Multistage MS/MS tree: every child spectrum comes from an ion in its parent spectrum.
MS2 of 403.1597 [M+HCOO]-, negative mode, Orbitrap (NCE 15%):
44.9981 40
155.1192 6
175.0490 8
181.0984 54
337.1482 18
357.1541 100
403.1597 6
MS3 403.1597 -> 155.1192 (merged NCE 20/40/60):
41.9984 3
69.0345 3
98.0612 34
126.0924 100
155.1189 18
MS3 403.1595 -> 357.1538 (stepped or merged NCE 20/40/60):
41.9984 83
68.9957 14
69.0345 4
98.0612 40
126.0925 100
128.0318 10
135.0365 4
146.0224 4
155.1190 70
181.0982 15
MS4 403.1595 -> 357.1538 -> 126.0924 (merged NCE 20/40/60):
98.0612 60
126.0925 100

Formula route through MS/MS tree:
C17H22F3N4O4- -(C9H7F3N2O3)-> C8H15N2O-
C17H22F3N4O4- -(CH2O2)-> C16H20F3N4O2- -(C9H8F3N3O)-> C7H12NO-
{"formula": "C16H21F3N4O2", "smiles": "CCNC(=O)C1(CNC(=O)NCc2cnccc2C(F)(F)F)CCC1"}
